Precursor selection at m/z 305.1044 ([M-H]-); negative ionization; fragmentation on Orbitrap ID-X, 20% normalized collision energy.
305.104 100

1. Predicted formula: C17H14N4O2
